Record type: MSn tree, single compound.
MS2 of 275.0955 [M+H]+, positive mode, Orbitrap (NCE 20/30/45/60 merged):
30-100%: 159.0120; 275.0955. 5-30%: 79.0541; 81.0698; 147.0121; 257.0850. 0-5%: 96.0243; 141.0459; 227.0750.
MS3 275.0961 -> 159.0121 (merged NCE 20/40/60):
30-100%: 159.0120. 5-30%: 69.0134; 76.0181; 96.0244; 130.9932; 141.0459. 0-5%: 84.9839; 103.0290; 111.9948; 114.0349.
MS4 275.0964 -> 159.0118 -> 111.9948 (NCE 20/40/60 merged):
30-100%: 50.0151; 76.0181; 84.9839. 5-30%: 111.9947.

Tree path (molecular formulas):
C12H17ClFN2O2+ -(C6H12O2)-> C6H5ClFN2+ -(CH2FN)-> C5H3ClN+
FORMULA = C12H16ClFN2O2
SMILES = OC1(CCNc2c(F)cncc2Cl)CCOCC1
